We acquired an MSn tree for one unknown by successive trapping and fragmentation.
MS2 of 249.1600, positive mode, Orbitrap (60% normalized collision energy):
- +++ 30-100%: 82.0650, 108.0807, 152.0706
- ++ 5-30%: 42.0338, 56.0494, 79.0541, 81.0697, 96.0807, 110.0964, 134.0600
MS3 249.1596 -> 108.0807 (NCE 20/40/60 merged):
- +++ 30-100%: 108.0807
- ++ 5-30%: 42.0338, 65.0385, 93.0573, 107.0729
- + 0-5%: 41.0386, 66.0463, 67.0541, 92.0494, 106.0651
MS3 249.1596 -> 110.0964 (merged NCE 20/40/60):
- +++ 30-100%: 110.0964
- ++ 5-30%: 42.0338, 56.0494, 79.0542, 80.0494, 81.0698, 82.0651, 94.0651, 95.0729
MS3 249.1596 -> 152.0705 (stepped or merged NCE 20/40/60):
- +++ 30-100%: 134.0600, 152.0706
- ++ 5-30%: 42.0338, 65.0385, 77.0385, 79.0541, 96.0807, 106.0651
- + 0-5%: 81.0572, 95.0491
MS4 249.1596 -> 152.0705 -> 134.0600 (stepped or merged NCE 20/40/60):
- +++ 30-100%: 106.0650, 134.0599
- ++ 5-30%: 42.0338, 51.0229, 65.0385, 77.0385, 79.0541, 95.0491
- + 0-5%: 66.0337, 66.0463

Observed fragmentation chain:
C14H21N2O2+ -(C7H11NO2)-> C7H10N+
C14H21N2O2+ -(C7H9NO2)-> C7H12N+
C14H21N2O2+ -(C6H11N)-> C8H10NO2+ -(H2O)-> C8H8NO+
Which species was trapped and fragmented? [M+H]+. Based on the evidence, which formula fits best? C14H20N2O2. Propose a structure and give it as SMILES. c1(C(=O)O)cc(C)n(C2CN3CCC2CC3)c1C.
